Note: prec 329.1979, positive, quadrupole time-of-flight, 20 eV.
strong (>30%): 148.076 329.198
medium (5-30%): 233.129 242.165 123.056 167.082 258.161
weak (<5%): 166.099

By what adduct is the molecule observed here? [M+H]+. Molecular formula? C18H24N4O2. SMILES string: CCn1cc(C2CN(C(=O)c3ccc(N(C)C)cc3)CCO2)cn1.
